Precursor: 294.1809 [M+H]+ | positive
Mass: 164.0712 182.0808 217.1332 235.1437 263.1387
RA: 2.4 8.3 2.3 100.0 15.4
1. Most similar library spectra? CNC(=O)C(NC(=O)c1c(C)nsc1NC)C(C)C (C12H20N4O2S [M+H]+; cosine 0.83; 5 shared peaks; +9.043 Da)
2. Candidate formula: C15H23N3O3
3. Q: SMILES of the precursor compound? CNC(=O)C(NC(=O)c1ccc(C(C)C)[nH]c1=O)C(C)C
4. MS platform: Orbitrap ID-X
5. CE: 20% (normalized)
